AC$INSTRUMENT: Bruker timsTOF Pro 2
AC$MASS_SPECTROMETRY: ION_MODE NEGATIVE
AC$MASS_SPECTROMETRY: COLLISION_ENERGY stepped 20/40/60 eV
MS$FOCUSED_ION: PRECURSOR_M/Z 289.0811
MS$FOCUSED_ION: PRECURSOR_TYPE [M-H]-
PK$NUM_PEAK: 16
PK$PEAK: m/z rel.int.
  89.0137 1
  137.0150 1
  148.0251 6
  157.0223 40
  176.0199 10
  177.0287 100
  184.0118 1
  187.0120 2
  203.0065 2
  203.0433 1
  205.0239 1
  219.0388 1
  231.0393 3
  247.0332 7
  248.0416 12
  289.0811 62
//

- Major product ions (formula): 248.0416 C9H7F3N2O3-; 247.0332 C9H6F3N2O3-; 177.0287 C6H4F3N2O-; 176.0199 C6H3F3N2O-; 157.0223 C6H3F2N2O-
- Which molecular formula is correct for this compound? C12H13F3N2O3
- Rings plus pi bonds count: 6
- Deduced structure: C=CCOC(C)C(=O)Nc1cc(C(F)(F)F)c[nH]c1=O
- State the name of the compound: N-[2-oxo-5-(trifluoromethyl)-1,2-dihydropyridin-3-yl]-2-(prop-2-en-1-yloxy)propanamide
